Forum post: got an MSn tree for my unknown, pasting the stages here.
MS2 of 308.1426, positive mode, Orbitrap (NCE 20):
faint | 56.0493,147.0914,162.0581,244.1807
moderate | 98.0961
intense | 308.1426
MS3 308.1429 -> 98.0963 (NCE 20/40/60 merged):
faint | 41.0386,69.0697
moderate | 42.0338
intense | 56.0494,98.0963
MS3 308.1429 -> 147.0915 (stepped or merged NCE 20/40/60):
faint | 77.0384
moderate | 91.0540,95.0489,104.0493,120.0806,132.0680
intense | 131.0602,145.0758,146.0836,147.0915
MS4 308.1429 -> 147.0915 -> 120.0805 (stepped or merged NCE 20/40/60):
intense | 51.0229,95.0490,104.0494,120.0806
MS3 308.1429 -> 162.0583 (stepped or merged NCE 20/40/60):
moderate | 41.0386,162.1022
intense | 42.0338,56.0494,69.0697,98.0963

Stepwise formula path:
C15H22N3O2S+ -(C9H10N2O2S)-> C6H12N+
C15H22N3O2S+ -(C6H11NO2S)-> C9H11N2+ -(CHN)-> C8H10N+
C15H22N3O2S+ -(C9H10N2)-> C6H12NO2S+
So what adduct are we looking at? [M+H]+
Molecular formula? C15H21N3O2S
Elucidated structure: Cc1cc2ncn(S(=O)(=O)N3CCC(C)CC3)c2cc1C
